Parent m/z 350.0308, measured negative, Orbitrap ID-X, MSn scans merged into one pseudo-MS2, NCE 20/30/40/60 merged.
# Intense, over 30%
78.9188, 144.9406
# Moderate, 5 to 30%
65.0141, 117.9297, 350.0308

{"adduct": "[M-H]-", "formula": "C15H15BrFN3O", "fragments": "144.9406 C3H2BrN2-; 78.9188 Br-; 65.0141 C3HN2-", "diagnostic_ions": "78.9188 = bromide", "smiles": "c1n[nH]c(C(=O)N2CCCC2Cc2cccc(F)c2)c1Br"}
